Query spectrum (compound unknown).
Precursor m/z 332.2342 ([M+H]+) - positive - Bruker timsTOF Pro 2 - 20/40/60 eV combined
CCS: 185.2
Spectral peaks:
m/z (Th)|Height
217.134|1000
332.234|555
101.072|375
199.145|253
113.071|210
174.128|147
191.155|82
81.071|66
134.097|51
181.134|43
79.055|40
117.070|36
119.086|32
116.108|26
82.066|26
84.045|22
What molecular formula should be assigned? C19H29N3O2
What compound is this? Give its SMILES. C1CC1(CO)C(C)NC(=O)NCC(C)N1CCc2ccccc2C1
